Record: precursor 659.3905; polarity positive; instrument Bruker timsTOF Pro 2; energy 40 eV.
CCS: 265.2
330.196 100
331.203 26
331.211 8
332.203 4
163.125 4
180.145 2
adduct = [2M+H]+
neutral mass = 329.1903
formula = C19H24FN3O
precursor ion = C38H49F2N6O2+
smiles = Cc1ccc(F)c(CC(=O)N2CC(c3cnn(C)c3)C(C)(C)C2)c1
